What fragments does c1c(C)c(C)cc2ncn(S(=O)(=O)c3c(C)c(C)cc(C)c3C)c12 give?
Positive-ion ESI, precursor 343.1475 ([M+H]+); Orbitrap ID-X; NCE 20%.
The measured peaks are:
[[151.112,100], [343.147,70], [133.101,58], [161.107,34], [279.186,10], [230.118,5], [146.084,4], [202.123,4]]
